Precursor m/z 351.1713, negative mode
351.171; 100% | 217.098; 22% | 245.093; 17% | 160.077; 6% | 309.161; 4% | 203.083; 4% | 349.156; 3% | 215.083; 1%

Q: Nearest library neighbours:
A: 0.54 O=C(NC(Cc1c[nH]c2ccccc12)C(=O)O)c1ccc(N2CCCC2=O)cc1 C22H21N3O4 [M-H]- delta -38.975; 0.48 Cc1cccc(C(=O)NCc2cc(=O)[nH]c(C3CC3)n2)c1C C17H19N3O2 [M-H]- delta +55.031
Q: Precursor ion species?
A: [M-H]-
Q: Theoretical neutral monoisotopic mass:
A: 352.1787
Q: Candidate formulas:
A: C21H24N2O3 (-0.3 ppm), C11H22F2N8O3 (+0.8 ppm), C13H26ClFN6O2 (-1.1 ppm), C14H30ClN4O2P (-2.6 ppm), C16H24F4N2O2 (+3.4 ppm); 22 CHNOPSFCl formulas within 5 ppm
Q: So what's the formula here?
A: C21H24N2O3
Q: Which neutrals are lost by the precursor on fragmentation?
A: C2H2O (ketene) to 309.161
Q: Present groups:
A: amide, alcohol, benzene ring
Q: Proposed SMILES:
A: CC(=O)N1CCc2cc(C(=O)NCC(O)c3cc(C)cc(C)c3)ccc21
Q: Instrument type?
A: Orbitrap ID-X
Q: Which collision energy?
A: 20% (normalized)
